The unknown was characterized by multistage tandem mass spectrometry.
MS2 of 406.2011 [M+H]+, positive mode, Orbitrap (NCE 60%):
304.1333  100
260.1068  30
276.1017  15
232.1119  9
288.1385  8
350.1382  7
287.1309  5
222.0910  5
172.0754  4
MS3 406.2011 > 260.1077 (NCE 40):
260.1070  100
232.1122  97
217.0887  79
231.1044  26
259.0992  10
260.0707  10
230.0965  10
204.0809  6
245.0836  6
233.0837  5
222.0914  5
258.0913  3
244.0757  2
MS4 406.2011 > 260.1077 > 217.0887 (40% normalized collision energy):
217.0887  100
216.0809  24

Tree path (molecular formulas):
C25H28NO4+ -(C7H14O3)-> C18H14NO+ -(C2H3O)-> C16H11N+
Write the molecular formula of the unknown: C25H27NO4. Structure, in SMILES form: c1(C)nc2ccccc2c(-c2ccc3c(c2)CCCO3)c1C(OC(C)(C)C)C(=O)O.
